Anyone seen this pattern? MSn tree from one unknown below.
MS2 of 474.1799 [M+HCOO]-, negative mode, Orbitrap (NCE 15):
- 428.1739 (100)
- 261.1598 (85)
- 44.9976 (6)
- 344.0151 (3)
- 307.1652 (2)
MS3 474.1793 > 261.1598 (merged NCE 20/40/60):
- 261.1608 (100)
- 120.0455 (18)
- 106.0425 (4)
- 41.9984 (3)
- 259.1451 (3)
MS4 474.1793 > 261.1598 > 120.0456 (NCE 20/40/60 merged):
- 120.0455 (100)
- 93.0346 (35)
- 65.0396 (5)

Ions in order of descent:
C24H29ClN3O5- -(C9H8ClNO3)-> C15H21N2O2- -(C8H15NO)-> C7H6NO-
Question: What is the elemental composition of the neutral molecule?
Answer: C23H28ClN3O3
Question: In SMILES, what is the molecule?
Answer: C1CN(C(=O)Nc2ccc(C)c(Cl)c2)CCC1(C)C(=O)NCc1cccc(OC)c1
Question: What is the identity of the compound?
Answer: N1-(3-CHLORO-4-METHYLPHENYL)-N4-[(3-METHOXYPHENYL)METHYL]-4-METHYLPIPERIDINE-1,4-DICARBOXAMIDE
